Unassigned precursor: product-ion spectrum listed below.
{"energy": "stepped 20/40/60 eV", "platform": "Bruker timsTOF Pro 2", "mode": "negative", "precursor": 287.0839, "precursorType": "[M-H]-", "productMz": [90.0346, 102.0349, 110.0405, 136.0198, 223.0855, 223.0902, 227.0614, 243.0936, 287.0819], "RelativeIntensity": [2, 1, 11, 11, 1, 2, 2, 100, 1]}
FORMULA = C15H13FN2O3
SMILES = CNc1ccccc1C(=O)Nc1ccc(F)c(C(=O)O)c1
